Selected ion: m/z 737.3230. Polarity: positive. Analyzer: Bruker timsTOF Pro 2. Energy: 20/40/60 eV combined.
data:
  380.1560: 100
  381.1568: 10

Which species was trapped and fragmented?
[2M+Na]+
Determine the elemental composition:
C17H22F3N3O2
Unsaturation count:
7
